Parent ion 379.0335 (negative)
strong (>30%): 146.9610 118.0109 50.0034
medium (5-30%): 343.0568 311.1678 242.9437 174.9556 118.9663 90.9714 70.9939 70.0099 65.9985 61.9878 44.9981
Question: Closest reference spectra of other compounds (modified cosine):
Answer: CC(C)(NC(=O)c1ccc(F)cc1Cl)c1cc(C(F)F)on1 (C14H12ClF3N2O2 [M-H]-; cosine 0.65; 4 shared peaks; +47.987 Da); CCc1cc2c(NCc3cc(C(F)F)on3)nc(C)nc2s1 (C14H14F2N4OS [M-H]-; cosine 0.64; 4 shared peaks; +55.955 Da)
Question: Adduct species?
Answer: [M+Cl]-
Question: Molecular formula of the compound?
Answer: C14H14F2N2O4S
Question: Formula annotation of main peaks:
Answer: 343.0568 C14H13F2N2O4S-; 118.0109 C4H2F2NO-; 70.0099 C3HFN-; 65.9985 C3NO-; 50.0034 C3N-
Question: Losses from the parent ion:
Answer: ClH (hydrogen chloride) to 343.0568
Question: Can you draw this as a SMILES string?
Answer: O=S(=O)(NCc1cc(C(F)F)on1)c1ccc2c(c1)CCCO2
Question: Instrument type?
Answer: Orbitrap ID-X, MSn scans merged into one pseudo-MS2
Question: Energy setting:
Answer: stepped or merged NCE 15/20/40/60
